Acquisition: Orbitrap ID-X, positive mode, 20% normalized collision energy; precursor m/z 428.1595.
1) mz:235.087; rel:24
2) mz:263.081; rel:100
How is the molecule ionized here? [M+H]+
Formula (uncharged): C25H21N3O4
From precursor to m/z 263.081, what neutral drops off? C9H11NO2
Which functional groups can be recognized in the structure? carboxylic acid, amide, benzene ring
Inferred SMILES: c1cc(-c2ccc3ccccc3c2)nn(CC(=O)NC(Cc2ccccc2)C(=O)O)c1=O
